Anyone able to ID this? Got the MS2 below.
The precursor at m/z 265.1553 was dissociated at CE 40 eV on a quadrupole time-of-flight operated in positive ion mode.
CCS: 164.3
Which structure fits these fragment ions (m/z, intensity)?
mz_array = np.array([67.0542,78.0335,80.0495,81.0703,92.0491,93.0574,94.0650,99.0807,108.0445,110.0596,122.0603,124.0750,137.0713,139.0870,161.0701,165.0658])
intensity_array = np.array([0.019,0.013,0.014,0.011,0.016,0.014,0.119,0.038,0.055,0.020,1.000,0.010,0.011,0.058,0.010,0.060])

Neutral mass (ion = [M+H]+): 265.1553 - 1.0073 = 264.1480 Da.
We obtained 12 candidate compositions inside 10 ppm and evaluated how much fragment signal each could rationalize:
C7H20N8OS -0.2 ppm, 25%
C14H20N2O3 +2.4 ppm, 100%
C8H21N6O2P +6.3 ppm, 21%
C12H17FN6 -7.0 ppm, 15%
C7H17FN8O2 +8.2 ppm, 25%
best_formula=C14H20N2O3 ppm_error=+2.4 rdbe=6
Explaining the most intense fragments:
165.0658 C8H9N2O2+, loss of C6H12O
139.0870 C7H11N2O+, loss of C7H10O2
122.0603 C7H8NO+, loss of C7H13NO2
108.0445 C6H6NO+, loss of C8H15NO2
99.0807 C6H11O+, loss of C8H10N2O2
94.0650 C6H8N+, loss of C8H13NO3
Likely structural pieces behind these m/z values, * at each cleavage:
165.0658 *C(=O)NCc1ccc(OC)nc1
139.0870 *NCc1ccc(OC)nc1
122.0603 *Cc1ccc(OC)nc1
108.0445 *c1ccc(OC)nc1
Answer: C14H20N2O3, COc1ccc(CNC(=O)C2CCCOC2C)cn1
